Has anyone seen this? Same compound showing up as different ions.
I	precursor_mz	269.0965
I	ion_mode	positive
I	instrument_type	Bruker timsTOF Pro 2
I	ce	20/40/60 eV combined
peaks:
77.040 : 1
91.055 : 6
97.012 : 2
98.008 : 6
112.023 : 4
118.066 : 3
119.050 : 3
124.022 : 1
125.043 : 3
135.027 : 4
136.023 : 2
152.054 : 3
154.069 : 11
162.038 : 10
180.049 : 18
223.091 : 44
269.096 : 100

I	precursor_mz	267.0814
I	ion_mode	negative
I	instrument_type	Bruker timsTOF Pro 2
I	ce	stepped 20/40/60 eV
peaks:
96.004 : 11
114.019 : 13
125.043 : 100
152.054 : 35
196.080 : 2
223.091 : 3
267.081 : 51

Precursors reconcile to 268.0892 from 269.0965 as [M+H]+; 268.0887 from 267.0814 as [M-H]-.
Molecular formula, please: C12H16N2O3S
What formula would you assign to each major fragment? from the [M+H]+ precursor, 223.091 C11H15N2OS+, 180.049 C9H10NOS+, 162.038 C9H8NS+, 154.069 C8H12NS+, 98.008 C4H4NS+
Any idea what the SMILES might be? CC(NC(=O)c1scnc1C1CCCC1)C(=O)O
